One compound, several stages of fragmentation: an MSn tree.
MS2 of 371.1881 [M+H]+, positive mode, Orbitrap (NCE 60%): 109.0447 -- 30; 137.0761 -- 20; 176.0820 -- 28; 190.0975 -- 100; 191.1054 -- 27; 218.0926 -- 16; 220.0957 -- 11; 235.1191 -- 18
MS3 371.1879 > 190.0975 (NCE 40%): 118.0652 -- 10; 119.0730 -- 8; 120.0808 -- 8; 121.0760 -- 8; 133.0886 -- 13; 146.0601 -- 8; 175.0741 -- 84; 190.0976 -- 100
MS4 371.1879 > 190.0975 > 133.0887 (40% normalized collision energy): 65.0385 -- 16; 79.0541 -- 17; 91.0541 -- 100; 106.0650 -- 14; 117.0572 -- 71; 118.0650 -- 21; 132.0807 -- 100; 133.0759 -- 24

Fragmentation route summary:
C20H24FN4O2+ -(C10H12FNO)-> C10H12N3O+ -(CHN2O)-> C9H11N+
1. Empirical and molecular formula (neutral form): C20H23FN4O2
2. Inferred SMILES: Cc1nc2c(c(C)c1CC(=O)NC(C)(C)c1ccc(F)cc1)c(=O)[nH]n2C
